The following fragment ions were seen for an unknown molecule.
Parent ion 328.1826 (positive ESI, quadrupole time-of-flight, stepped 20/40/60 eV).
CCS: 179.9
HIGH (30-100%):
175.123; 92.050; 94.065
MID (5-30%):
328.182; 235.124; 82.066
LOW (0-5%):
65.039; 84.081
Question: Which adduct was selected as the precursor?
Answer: [M+H]+
Question: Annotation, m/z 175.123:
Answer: C11H15N2+
Question: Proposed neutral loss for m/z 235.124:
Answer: C6H7N
Question: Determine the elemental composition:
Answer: C19H22FN3O
Question: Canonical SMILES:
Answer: Cc1ccc(NC(=O)C2CCCCN2Cc2cccnc2)c(F)c1
